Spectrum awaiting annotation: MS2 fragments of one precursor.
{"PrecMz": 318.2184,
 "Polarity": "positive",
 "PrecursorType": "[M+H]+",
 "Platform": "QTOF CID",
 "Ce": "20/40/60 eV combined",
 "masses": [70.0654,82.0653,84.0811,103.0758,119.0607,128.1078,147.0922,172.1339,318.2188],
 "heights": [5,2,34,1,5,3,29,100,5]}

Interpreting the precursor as [M+H]+ gives M = 318.2184 - 1.0073, i.e. 317.2111 Da.
Q: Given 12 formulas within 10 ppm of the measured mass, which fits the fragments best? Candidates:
C15H28FN3O3 -1.1 ppm, 81%
C18H27N3O2 +2.5 ppm, 100%
C16H32NO3P -2.7 ppm, 81%
C17H32ClNO2 -3.3 ppm, 81%
C15H31N3O2S -8.1 ppm, 81%
Fragment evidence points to C18H27N3O2; deviation +2.5 ppm, 7 rings plus double bonds.
So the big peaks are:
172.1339 C9H18NO2+, loss of C9H10N2
147.0922 C9H11N2+, loss of C9H17NO2
119.0607 C7H7N2+, loss of C11H21NO2
84.0811 C5H10N+, loss of C13H18N2O2
70.0654 C4H8N+, loss of C14H20N2O2; pyrrolinium (proline/pyrrolidine immonium)
The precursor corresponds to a C18H27N3O2 species with structure CCOCC(O)CN1CCCC1c1nc2ccccc2n1CC.
This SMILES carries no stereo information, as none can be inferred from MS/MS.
